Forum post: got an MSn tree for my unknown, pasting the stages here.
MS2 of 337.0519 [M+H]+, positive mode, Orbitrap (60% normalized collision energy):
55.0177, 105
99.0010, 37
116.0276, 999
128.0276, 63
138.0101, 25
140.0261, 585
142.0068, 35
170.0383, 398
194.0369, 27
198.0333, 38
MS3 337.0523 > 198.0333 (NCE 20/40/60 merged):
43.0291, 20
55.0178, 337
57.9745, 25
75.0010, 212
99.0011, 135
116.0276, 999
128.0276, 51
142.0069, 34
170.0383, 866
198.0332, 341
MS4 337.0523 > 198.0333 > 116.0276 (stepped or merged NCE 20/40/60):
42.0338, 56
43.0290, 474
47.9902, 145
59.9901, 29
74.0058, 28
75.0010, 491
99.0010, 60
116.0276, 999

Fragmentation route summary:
C14H14ClN4O2S+ -(C7H6ClN)-> C7H8N3O2S+ -(C4H2O2)-> C3H6N3S+
Q: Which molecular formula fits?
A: C14H13ClN4O2S
Q: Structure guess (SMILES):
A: Clc1ccc(N2CC(C(=O)Nc3nnc(C)s3)CC2=O)cc1
